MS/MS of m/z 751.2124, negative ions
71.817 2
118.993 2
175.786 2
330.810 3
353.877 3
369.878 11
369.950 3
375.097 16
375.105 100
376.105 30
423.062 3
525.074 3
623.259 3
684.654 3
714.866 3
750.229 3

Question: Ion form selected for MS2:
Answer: [2M-H]-
Question: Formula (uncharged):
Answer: C18H20N2O5S
Question: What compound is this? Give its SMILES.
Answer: CC(C)Oc1ccc(NS(=O)(=O)c2ccc(N3CCOC3=O)cc2)cc1
Question: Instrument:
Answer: Bruker timsTOF Pro 2
Question: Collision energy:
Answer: 20 eV
Question: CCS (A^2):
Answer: 283.7
